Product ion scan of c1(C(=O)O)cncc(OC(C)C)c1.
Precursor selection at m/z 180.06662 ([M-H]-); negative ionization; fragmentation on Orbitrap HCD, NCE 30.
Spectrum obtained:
Weak (up to 5%): 68.01371 | Medium (5 to 30%): 96.00861 / 109.01652 [C5H3NO2-] | Strong (over 30%): 93.02152 [C5H3NO-] / 94.02935 [C5H4NO-]
